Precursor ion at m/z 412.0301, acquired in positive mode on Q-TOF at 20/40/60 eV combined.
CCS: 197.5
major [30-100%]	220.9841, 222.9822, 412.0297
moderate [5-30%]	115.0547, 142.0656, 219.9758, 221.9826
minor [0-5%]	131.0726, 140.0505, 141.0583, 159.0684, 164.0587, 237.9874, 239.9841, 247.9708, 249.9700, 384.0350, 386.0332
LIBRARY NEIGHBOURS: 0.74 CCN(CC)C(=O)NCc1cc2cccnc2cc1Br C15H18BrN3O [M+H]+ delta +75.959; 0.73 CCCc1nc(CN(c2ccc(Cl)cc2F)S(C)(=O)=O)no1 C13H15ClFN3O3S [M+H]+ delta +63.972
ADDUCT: [M+H]+
FORMULA: C19H14BrN3O3
FRAGMENTS: 220.9841 C10H8BrN+; 219.9758 C10H7BrN+; 142.0656 C10H8N+
SMILES: Cc1cc(C(=O)Nc2ccc3c(c2)oc(=O)n3C)c2cc(Br)ccc2n1
